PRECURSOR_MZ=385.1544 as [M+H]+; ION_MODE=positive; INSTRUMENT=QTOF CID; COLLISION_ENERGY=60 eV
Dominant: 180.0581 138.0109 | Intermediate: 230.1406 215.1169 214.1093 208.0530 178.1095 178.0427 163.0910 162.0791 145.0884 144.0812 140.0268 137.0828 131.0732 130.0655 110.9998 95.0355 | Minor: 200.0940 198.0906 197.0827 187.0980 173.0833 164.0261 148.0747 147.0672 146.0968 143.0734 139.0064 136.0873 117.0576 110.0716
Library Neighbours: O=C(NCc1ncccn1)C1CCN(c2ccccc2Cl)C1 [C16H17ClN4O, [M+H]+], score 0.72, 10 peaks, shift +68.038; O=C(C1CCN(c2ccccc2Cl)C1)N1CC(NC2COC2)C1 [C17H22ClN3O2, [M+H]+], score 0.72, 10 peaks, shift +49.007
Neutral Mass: 384.1465
Formula: C19H21ClN6O
Fragments: 230.1406 C12H16N5+; 214.1093 C11H12N5+; 180.0581 C10H11ClN+; 138.0109 C7H5ClN+; 110.9998 C6H4Cl+
Groups: lactam, benzene ring, pyrimidine, aryl chloride
Smiles: CC(C)c1cc(NC2CCCN(c3ccccc3Cl)C2=O)n2ncnc2n1
